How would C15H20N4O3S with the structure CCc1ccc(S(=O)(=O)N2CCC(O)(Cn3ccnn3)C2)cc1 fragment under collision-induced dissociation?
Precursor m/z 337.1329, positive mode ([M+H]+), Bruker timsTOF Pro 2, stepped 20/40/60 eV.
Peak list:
70.041 <6%>[C2H4N3+] 77.039 <33%>[C6H5+] 79.055 <37%>[C6H7+] 80.051 <6%>[C5H6N+] 82.066 <11%>[C5H8N+] 84.046 <5%>[C4H6NO+] 98.061 <7%>[C5H8NO+] 103.055 <34%>[C8H7+] 105.070 <94%>[C8H9+] 123.082 <5%> 124.077 <5%> 133.077 <11%> 139.087 <4%>[C7H11N2O+] 153.038 <19%>[C8H9OS+] 169.032 <100%>[C8H9O2S+] 171.048 <9%>[C8H11O2S+] 198.060 <14%>[C9H12NO2S+] 250.090 <56%>[C13H16NO2S+] 337.133 <87%>[C15H21N4O3S+]
